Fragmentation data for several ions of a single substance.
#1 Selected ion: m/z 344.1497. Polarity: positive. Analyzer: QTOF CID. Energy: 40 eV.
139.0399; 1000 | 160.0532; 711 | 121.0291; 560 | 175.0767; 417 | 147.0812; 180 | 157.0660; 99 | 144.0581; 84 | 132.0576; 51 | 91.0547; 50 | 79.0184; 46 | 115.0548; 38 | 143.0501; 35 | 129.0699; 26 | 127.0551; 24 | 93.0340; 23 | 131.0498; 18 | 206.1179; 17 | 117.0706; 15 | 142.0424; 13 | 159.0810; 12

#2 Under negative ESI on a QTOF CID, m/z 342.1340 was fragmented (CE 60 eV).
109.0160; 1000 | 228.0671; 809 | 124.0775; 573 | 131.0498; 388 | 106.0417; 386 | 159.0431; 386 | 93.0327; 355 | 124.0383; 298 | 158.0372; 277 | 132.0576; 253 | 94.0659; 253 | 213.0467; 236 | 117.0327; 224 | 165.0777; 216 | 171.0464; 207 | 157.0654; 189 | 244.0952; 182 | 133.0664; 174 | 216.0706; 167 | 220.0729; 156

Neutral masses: 343.1424 from 344.1497 as [M+H]+; 343.1413 from 342.1340 as [M-H]-.
{"formula": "C19H21NO5", "fragments": "from the [M-H]- precursor, 159.0431 C10H7O2-, 131.0498 C9H7O-, 124.0775 C7H10NO-, 106.0417 C7H6O-, 93.0327 C6H5O-", "smiles": "N(C)(Cc1cc(C(=O)O)c(C)o1)C(=O)C1CC1c1cccc(OC)c1", "name": "5-({1-[2-(3-methoxyphenyl)cyclopropyl]-N-methylformamido}methyl)-2-methylfuran-3-carboxylic acid"}
